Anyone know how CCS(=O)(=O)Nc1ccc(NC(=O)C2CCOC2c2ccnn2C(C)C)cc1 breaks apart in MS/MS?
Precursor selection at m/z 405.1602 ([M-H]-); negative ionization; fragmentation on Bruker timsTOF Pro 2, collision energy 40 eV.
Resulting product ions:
above 30% of base peak: 312.1600 313.1676 [C17H21N4O2-] 405.1612 [C19H25N4O4S-]
5-30%: 133.0410 [C7H5N2O-] 93.0017 [C2H5O2S-] 285.1488 283.1580 [C16H19N4O-] 286.1458 177.0677 [C9H9N2O2-] 106.0301 [C6H4NO-]
below 5%: 311.1519 [C17H19N4O2-] 240.1138 [C14H14N3O-] 107.0616 [C6H7N2-]
